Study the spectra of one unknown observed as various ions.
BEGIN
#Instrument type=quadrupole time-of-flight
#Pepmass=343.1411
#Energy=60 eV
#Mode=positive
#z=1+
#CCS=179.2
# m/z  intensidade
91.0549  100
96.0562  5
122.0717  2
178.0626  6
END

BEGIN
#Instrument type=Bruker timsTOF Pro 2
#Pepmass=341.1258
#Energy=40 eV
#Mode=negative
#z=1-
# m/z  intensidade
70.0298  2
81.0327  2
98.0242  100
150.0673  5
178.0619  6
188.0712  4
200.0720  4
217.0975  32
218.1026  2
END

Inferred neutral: 342.1338 from 343.1411 as [M+H]+; 342.1331 from 341.1258 as [M-H]-
{"formula": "C17H18N4O4", "fragments": "from the [M-H]- precursor, 217.0975 C12H13N2O2-, 188.0712 C11H10NO2-, 178.0619 C8H8N3O2-, 150.0673 C7H8N3O-, 98.0242 C4H4NO2-", "smiles": "O=C(O)Cn1ccc(NC(=O)C2CC(=O)N(Cc3ccccc3)C2)n1"}
